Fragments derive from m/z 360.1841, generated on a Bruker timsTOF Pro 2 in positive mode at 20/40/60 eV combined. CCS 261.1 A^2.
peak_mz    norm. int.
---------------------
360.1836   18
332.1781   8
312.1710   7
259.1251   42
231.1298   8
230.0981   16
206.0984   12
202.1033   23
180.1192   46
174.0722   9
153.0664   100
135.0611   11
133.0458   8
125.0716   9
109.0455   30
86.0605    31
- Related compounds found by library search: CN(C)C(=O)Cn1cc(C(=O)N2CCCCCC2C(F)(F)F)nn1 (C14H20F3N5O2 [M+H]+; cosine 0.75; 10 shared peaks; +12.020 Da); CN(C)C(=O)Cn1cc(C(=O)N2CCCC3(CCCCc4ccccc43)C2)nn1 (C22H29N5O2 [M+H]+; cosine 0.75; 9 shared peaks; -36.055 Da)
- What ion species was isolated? [M+H]+
- Neutral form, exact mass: 359.1758
- What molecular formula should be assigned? C18H22FN5O2
- Parent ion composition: C18H23FN5O2+
- functional_groups: amide, benzene ring, pyrrolidine, aryl fluoride
- Inferred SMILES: CN(C)C(=O)Cn1cc(C(=O)N2CCCC2Cc2ccc(F)cc2)nn1
